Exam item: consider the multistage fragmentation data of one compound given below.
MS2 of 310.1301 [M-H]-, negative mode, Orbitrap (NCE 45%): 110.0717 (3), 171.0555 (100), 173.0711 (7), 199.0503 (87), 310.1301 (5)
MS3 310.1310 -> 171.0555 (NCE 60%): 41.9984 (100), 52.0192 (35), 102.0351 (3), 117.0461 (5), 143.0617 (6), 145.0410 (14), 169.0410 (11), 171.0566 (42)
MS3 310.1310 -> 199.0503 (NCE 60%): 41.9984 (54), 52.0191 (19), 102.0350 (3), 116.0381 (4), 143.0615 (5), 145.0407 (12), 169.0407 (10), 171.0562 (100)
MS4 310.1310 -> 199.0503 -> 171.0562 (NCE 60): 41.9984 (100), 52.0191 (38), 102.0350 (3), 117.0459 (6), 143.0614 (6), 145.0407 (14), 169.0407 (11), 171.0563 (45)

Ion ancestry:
C16H16N5O2- -(C6H9N3O)-> C10H7N2O-
C16H16N5O2- -(C5H9N3)-> C11H7N2O2- -(CO)-> C10H7N2O-
Formula: C16H17N5O2
Smiles: Cc1n[nH]c(C)c1NC(=O)CCc1nc(=O)c2ccccc2[nH]1
